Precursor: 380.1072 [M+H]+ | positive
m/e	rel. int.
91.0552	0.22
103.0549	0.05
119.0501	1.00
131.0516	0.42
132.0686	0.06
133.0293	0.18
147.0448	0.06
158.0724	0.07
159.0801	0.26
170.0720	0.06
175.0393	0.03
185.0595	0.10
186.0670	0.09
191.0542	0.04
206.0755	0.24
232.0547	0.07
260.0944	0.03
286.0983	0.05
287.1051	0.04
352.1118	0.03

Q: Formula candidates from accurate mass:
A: C20H17N3O3S (+2.3 ppm), C13H21ClF3NO6 (-2.7 ppm), C14H19ClF5NO3 (+6.8 ppm), C19H16F3NO4 (-8.5 ppm); 138 CHNOPSFCl formulas within 10 ppm
Q: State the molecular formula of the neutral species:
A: C20H17N3O3S
Q: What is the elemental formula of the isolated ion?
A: C20H18N3O3S+
Q: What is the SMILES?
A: CSc1cnn(-c2ccccc2)c1NC(=O)C1Cc2ccccc2C(=O)O1
Q: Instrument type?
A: Bruker timsTOF Pro 2
Q: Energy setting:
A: 40 eV
Q: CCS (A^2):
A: 186.9
